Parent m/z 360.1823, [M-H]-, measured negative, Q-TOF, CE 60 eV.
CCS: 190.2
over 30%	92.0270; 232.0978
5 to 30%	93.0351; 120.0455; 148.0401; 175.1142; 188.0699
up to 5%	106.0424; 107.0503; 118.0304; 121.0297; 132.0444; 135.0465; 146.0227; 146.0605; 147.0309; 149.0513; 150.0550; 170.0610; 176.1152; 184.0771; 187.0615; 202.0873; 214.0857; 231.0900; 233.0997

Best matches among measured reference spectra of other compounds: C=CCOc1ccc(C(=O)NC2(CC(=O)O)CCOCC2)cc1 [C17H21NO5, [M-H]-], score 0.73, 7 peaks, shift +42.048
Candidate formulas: C20H27NO5 (+1.8 ppm), C13H30ClF2N5S (+4.8 ppm), C17H31NO5S (-7.5 ppm); 44 CHNOPSFCl formulas within 10 ppm
Anyone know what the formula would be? C20H27NO5
Identify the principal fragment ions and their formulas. 232.0978 C13H14NO3-, 202.0873 C12H12NO2-, 175.1142 C12H15O-, 148.0401 C8H6NO2-, 120.0455 C7H6NO-, 106.0424 C7H6O-, 93.0351 C6H5O-, 92.0270 C6H4O-
Best-matching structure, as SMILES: O=C(O)CN(C(=O)c1cccc(OC2CCCCC2)c1)C1CCOCC1
